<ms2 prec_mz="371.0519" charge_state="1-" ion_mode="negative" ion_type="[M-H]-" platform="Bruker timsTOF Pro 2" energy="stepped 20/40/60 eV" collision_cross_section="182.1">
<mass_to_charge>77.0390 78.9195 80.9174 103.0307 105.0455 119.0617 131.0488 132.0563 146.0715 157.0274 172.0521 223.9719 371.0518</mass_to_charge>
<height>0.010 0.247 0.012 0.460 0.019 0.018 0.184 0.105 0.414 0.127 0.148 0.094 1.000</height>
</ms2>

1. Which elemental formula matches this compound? C17H17BrN4O
2. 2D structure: CC(NC(=O)CN(C)c1ccc(C#N)cn1)c1cccc(Br)c1
